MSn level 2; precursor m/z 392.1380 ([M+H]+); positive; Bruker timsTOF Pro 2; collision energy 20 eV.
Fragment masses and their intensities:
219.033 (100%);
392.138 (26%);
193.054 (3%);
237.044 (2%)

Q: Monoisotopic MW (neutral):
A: 391.1299
Q: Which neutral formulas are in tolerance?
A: C15H23FN3O6P (-0.3 ppm), C19H22ClN3O4 (+2.1 ppm), C9H19F6N5O5 (+4.3 ppm), C12H16F3N9O3 (-5.4 ppm); 124 CHNOPSFCl formulas within 10 ppm
Q: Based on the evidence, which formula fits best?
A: C19H22ClN3O4
Q: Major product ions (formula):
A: 219.033 C11H8ClN2O+, 193.054 C10H10ClN2+
Q: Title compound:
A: 3-{1-[1-(2-chlorophenyl)-5-methyl-1H-pyrazol-4-yl]-N-(oxan-4-yl)formamido}propanoic acid
Q: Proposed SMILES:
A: c1(C(=O)N(CCC(=O)O)C2CCOCC2)cnn(-c2ccccc2Cl)c1C
